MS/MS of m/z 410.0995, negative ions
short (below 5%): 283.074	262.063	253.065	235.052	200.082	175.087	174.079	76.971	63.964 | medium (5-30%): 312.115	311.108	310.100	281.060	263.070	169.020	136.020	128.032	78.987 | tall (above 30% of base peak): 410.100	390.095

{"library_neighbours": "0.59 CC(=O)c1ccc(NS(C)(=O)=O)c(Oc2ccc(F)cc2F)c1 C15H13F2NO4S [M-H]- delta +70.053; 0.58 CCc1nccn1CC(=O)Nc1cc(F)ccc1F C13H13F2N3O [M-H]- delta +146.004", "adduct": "[M-H]-", "formula": "C18H19F2N3O4S", "neutral_losses": "FH (hydrogen fluoride) to 390.095", "smiles": "CCN(CC(=O)Nc1c(F)cccc1F)C(=O)c1cccc(NS(C)(=O)=O)c1", "instrument": "Bruker timsTOF Pro 2", "collision_energy": "stepped 20/40/60 eV", "ccs": "189.4"}
